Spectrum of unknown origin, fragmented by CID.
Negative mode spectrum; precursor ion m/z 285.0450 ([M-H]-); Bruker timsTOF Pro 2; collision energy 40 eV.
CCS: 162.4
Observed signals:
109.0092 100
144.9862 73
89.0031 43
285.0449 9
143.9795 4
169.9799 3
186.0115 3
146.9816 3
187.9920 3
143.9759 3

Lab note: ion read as [M-H]-, so M = 285.0450 + 1.0073 = 286.0523 Da.
48 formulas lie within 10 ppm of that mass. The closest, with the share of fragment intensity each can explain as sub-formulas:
C12H12ClFN2O3 +0.8 ppm, 96%
C11H12FN2O4P +1.4 ppm, 99%
C15H11ClN2O2 +4.8 ppm, 97%
C14H11N2O3P +5.4 ppm, 97%
The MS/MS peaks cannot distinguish C12H12ClFN2O3 from C11H12FN2O4P. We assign C12H12ClFN2O3 (+0.8 ppm error, RDBE 7).
Main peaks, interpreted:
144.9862 C6H3ClFO-, loss of C6H8N2O2
143.9795 C6H2ClFO-, loss of C6H9N2O2
109.0092 C6H2FO-, loss of C6H9ClN2O2
89.0031 C6HO-, loss of C6H10ClFN2O2
Explained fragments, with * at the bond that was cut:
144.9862 *c1cc(F)cc(Cl)c1O
143.9795 *c1cc(F)cc(Cl)c1O
109.0092 *c1cc(F)cc(*)c1O
So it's CN1CCC(NC(=O)c2cc(F)cc(Cl)c2O)C1=O, which fits C12H12ClFN2O3.
